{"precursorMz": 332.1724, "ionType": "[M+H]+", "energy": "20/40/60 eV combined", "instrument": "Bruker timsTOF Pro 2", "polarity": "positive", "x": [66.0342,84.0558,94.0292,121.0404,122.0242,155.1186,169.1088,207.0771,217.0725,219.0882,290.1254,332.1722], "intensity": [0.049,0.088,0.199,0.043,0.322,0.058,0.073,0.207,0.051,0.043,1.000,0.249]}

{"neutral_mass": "331.1644", "fragments": "290.1254 C13H16N5O3+, 207.0771 C10H11N2O3+, 122.0242 C6H4NO2+, 94.0292 C5H4NO+, 84.0558 C3H6N3+", "neutral_losses": "C3H6 (propene) to 290.1254", "formula": "C16H21N5O3", "rdbe": "9", "groups": "amide; pyridine; morpholine", "smiles": "CC(C)Oc1cc(C(=O)N2CCOC(c3nncn3C)C2)ccn1"}
